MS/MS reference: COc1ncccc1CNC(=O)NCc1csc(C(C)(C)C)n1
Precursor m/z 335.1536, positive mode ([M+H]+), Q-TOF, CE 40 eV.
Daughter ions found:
92.0498  0.19 C6H6N+
94.0652  0.04 C6H8N+
98.0063  0.28 C4H4NS+
112.0222  0.03
122.0607  0.17 C7H8NO+
154.0694  1.00 C8H12NS+
156.0658  0.06
197.0750  0.03 C9H13N2OS+
